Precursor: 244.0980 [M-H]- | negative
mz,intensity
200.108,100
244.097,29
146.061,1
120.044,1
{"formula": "C14H15NO3", "fragments": "200.108 C13H14NO-", "neutral_losses": "CO2 (carbon dioxide) to 200.108", "rdbe": "8", "smiles": "O=C(O)c1cccc(C(=O)NC2CC=CCC2)c1", "instrument": "Bruker timsTOF Pro 2", "collision_energy": "20 eV", "ccs": "177.8"}
